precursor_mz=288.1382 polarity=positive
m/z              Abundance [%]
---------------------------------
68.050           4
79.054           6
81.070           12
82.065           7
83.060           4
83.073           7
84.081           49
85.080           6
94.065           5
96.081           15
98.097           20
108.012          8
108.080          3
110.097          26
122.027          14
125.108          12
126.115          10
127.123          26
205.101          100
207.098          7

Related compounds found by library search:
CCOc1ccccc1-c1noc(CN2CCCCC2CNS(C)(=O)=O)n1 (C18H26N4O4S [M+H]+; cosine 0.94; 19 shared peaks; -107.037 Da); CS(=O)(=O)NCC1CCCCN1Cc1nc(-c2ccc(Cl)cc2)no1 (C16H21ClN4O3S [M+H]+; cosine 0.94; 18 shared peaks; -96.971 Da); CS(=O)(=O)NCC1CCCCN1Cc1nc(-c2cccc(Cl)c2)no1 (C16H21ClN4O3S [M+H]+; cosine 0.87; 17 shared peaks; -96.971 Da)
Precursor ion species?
[M+H]+
Formula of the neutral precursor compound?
C12H21N3O3S
Rings/DBs:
4
SMILES:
Cc1cc(CN2CCCCC2CNS(C)(=O)=O)no1
Instrument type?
Bruker timsTOF Pro 2
CE:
40 eV
CCS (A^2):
161.1
